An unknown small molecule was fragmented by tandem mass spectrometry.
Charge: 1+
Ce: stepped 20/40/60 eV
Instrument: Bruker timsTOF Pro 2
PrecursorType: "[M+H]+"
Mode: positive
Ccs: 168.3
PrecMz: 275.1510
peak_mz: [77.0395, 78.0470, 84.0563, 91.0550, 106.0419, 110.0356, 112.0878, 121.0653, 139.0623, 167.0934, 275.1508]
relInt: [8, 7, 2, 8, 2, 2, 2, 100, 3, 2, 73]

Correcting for [M+H]+, the parent compound comes out at 275.1510 - 1.0073 = 274.1437 Da.
Considering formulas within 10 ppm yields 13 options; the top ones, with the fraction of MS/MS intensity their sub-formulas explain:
C11H19FN4O3 -1.4 ppm, 100%
C14H18N4O2 +2.7 ppm, 100%
C12H23N2O3P -3.3 ppm, 100%
C9H19ClN8 +5.8 ppm, 100%
In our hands C14H18N4O2 and C9H19ClN8 covered the product ions equally; we went with C14H18N4O2 (+2.7 ppm, RDBE 8).
Peak-by-peak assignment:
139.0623 C5H7N4O+, loss of C9H12O
121.0653 C8H9O+, loss of C6H10N4O; methoxybenzyl
91.0550 C7H7+, loss of C7H12N4O2; benzyl/tropylium
78.0470 C6H6+, loss of C8H13N4O2
77.0395 C6H5+, loss of C8H14N4O2; phenyl
Fragment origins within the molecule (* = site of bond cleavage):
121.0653 *Cc1ccc(OC)cc1
91.0550 *Cc1ccc(*)cc1
78.0470 *c1ccc(*)cc1
77.0395 *c1ccc(*)cc1
What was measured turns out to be O=C(NCc1ccc(OC)cc1)c1c(C)nnn1CC, i.e. C14H18N4O2.
